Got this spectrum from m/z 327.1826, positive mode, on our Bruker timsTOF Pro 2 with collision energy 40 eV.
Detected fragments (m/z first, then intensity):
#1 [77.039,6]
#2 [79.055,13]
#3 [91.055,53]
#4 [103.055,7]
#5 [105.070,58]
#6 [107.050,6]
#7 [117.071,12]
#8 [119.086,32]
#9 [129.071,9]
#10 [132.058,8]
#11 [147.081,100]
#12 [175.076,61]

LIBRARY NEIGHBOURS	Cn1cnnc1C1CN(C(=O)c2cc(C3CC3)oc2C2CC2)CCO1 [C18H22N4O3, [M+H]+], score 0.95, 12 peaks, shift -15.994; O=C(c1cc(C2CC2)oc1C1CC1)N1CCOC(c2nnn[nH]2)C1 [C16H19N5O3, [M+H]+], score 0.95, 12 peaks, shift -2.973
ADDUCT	[M+H]+
NEUTRAL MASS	326.1743
CANDIDATE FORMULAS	C15H31FO2S2 (+1.1 ppm), C18H22N4O2 (+3.2 ppm), C13H22F4N4O (+7.2 ppm), C17H26O6 (+7.3 ppm), C13H20F2N8 (-7.9 ppm); 32 CHNOPSFCl formulas within 10 ppm
FORMULA	C18H22N4O2
FRAGMENTS	175.076 C11H11O2+; 147.081 C10H11O+; 105.070 C8H9+
SMILES	O=C(c1cc(C2CC2)oc1C1CC1)N1CCCC(n2cncn2)C1
